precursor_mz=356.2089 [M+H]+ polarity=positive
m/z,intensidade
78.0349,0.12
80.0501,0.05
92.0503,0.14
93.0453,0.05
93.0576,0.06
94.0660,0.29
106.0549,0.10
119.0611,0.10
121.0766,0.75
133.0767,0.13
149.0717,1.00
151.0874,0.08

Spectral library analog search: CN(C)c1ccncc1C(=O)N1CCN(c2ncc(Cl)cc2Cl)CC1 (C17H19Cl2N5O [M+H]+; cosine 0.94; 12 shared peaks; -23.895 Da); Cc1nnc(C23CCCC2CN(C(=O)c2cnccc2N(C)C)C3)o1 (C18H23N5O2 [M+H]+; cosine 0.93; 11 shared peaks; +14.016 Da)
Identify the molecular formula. C19H25N5O2
Precursor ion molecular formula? C19H26N5O2+
Top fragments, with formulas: 149.0717 C8H9N2O+; 133.0767 C8H9N2+; 121.0766 C7H9N2+; 92.0503 C6H6N+; 78.0349 C5H4N+
rdbe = 10
Which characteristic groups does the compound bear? amide, pyridine, pyrrolidine
Canonical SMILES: CCc1nnc(C23CCCC2CN(C(=O)c2cnccc2N(C)C)C3)o1
Instrument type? Bruker timsTOF Pro 2
Which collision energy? 60 eV
CCS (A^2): 187.7
